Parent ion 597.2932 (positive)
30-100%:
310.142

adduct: [2M+Na]+
neutral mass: 287.1521
formula: C17H21NO3
fragments: 310.142 C17H21NNaO3+
instrument: Bruker timsTOF Pro 2
collision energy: 40 eV
ccs: 237.9
